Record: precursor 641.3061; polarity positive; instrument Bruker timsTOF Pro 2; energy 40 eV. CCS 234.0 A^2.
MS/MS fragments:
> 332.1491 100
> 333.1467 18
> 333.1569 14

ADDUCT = [2M+Na]+
NEUTRAL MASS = 309.1590
FORMULA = C17H19N5O
FRAGMENTS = 332.1491 C17H19N5NaO+
